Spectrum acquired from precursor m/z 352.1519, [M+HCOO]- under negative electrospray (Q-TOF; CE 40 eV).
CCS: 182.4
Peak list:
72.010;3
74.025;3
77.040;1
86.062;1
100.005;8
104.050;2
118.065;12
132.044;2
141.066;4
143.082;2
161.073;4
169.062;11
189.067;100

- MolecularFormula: C15H21N3O4
- Give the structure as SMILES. O=C(NCC(=O)N1CCOCC1)NC(CO)c1ccccc1
